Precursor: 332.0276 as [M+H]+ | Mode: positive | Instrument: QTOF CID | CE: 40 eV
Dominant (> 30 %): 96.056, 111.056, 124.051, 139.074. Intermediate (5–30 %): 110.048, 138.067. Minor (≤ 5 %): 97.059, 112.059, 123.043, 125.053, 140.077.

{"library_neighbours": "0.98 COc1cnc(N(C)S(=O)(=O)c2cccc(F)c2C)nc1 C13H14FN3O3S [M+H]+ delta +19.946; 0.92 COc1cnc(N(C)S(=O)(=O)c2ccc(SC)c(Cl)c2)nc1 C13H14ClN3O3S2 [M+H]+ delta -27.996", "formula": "C12H11ClFN3O3S", "fragments": "111.056 C5H7N2O+, 96.056 C4H6N3+", "smiles": "COc1cnc(N(C)S(=O)(=O)c2cccc(Cl)c2F)nc1"}
